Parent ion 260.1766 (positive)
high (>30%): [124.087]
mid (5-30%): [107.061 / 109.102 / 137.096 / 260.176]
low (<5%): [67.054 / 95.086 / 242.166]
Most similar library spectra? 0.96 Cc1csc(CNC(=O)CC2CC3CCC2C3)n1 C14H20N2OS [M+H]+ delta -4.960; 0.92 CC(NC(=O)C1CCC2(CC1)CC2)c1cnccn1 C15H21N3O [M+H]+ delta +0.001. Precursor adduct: [M+H]+. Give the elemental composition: C15H21N3O. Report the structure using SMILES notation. CC(NC(=O)CC1CC2CCC1C2)c1cnccn1. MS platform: Bruker timsTOF Pro 2. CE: 20 eV. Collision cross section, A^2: 164.8.
